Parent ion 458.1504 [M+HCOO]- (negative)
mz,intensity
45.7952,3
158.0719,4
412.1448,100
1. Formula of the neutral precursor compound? C20H23N5O3S
2. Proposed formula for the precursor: C21H24N5O5S-
3. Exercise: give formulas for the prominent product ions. 412.1448 C20H22N5O3S-
4. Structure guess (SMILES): Cc1cc(-c2cccnc2)nn1CCNC(=O)c1ccc(S(=O)(=O)N(C)C)cc1
5. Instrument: Orbitrap ID-X
6. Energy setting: NCE 15%
